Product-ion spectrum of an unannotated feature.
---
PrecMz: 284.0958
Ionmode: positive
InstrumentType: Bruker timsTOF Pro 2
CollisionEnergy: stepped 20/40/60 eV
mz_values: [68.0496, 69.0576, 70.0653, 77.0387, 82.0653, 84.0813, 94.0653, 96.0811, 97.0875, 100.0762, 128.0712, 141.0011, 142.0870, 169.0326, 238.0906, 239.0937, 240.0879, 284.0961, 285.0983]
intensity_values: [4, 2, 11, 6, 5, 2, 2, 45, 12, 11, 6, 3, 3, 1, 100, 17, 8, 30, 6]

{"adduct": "[M+H]+", "precursor_ion": "C13H18NO4S+", "diagnostic_ions": "77.0387 = phenyl; 70.0653 = pyrrolinium (proline/pyrrolidine immonium)", "formula": "C13H17NO4S", "rdbe": "6", "groups": "carboxylic acid; tertiary amine; benzene ring; pyrrolidine", "smiles": "O=C(O)C1CCCN1CCS(=O)(=O)c1ccccc1"}
